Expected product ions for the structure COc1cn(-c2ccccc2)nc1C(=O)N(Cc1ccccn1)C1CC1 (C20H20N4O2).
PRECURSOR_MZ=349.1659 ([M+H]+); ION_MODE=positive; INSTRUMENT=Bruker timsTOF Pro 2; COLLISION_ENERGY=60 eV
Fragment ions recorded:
- strong: 201.067, 104.050, 77.039
- medium: 186.043, 141.045, 103.042, 91.054
- weak: 158.048, 142.053, 118.066, 116.050, 70.029
Collision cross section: 186.7
